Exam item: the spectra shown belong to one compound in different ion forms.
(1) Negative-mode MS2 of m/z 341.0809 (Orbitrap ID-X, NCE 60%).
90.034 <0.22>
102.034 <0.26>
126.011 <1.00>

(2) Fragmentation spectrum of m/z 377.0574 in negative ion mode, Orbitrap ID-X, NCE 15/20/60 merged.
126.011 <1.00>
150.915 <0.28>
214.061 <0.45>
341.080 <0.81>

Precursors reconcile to 342.0882 from 341.0809 as [M-H]-; 342.0880 from 377.0574 as [M+Cl]-.
formula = C17H15ClN4O2
fragments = from the [M+Cl]- precursor, 341.080 C17H14ClN4O2-
smiles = Clc1ccccc1NC(=O)NCc1nn(C)c(=O)c2ccccc12
